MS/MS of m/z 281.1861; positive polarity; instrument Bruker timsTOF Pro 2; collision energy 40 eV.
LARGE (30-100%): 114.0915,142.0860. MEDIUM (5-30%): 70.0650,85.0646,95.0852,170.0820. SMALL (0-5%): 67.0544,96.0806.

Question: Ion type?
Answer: [M+H]+
Question: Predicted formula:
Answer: C15H24N2O3
Question: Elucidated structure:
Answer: O=C(CN1CCCCC(O)C1=O)NCC1=CCCCC1
Question: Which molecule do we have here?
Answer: N-[(cyclohex-1-en-1-yl)methyl]-2-(3-hydroxy-2-oxoazepan-1-yl)acetamide
